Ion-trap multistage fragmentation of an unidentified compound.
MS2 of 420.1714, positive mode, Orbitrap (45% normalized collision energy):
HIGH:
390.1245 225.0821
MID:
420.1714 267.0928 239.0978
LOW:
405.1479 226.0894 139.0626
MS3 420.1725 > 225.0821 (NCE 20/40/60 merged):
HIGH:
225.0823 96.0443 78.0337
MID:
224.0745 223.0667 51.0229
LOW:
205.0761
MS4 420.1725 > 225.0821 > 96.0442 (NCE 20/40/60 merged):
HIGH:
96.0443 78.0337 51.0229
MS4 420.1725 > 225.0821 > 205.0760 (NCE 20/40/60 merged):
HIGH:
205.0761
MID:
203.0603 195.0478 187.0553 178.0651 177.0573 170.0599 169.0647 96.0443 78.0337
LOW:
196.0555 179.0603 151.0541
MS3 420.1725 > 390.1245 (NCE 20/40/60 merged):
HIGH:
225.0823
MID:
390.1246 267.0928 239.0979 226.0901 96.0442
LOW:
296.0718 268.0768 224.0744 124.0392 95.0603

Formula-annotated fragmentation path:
C24H23FN3O3+ -(C10H13NO3)-> C14H10FN2+ -(FH)-> C14H9N2+
C24H23FN3O3+ -(C2H6)-> C22H17FN3O3+
Adduct	[M+H]+
Formula	C24H22FN3O3
Smiles	c1cc(-c2nc3ccccn3c2CCC(=O)Nc2cc(OC)ccc2OC)ccc1F
